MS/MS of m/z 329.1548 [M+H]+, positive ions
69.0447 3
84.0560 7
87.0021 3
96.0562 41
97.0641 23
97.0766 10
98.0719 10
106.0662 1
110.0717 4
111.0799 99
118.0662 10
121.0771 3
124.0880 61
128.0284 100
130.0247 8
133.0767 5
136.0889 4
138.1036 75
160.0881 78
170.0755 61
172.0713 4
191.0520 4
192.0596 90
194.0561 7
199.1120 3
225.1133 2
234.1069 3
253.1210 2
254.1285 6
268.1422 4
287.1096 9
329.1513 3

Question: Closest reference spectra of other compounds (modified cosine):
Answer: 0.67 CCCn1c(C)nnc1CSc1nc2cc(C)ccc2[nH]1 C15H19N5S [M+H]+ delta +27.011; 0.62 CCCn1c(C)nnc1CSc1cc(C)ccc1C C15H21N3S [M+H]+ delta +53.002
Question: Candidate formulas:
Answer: C17H26Cl2N2 (+0.7 ppm), C18H23F3S (+0.8 ppm), C16H20N6S (+1.5 ppm), C15H25ClN4S (-4.0 ppm), C9H25N6O3PS (+8.8 ppm); 48 CHNOPSFCl formulas within 10 ppm
Question: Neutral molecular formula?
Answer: C16H20N6S
Question: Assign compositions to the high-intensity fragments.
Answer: 192.0596 C9H10N3S+; 170.0755 C7H12N3S+; 160.0881 C9H10N3+; 138.1036 C7H12N3+; 128.0284 C4H6N3S+; 124.0880 C6H10N3+; 111.0799 C5H9N3+; 96.0562 C4H6N3+
Question: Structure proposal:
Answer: C(CC)n1c(C)nnc1CSc1nnc(-c2ccc(C)cc2)[nH]1
Question: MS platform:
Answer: Bruker timsTOF Pro 2
Question: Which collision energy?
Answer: 40 eV
Question: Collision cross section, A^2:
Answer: 181.9
